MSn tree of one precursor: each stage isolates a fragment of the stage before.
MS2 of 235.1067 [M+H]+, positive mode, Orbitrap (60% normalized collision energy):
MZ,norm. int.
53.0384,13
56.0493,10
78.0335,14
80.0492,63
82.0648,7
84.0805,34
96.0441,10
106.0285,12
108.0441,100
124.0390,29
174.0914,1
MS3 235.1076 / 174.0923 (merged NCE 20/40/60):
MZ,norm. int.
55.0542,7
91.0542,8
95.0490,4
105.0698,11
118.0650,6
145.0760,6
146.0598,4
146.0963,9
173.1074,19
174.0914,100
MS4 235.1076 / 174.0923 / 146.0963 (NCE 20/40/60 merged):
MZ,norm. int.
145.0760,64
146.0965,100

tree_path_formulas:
C12H15N2O3+, minus CH3NO2 gives C11H12NO+, minus CO gives C10H12N+
formula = C12H14N2O3
smiles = O=C(O)C1CCCCN1C(=O)c1cccnc1
